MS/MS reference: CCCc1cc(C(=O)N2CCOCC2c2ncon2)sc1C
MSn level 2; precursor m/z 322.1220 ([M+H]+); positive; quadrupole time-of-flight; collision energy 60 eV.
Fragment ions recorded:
#	Peak m/z	height [%]
1	167.053	100
2	110.019	61
3	91.055	23
4	138.014	16
5	139.021	13
6	79.055	12
7	77.039	11
8	97.011	11
9	105.070	9
10	124.034	8
11	103.054	7
12	95.086	7
13	106.077	6
14	109.011	4
CCS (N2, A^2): 250.7
